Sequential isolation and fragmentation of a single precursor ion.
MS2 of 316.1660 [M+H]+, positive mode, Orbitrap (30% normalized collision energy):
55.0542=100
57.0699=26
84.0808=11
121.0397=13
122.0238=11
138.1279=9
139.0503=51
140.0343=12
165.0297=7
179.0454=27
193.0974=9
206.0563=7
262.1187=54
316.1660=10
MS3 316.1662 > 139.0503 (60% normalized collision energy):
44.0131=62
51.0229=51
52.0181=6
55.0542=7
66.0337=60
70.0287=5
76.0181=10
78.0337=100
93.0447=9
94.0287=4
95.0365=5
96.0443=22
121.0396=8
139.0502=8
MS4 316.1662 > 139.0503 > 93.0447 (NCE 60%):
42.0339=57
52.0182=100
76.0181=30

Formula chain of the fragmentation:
C17H22N3O3+ -(C11H15NO)-> C6H7N2O2+ -(CH2O2)-> C5H5N2+
Formula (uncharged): C17H21N3O3
What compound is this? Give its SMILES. CC(C)(C)c1cc(NC(=O)c2ccnc(OCC3CC3)c2)on1
Identity: N-(3-tert-butyl-1,2-oxazol-5-yl)-2-(cyclopropylmethoxy)pyridine-4-carboxamide
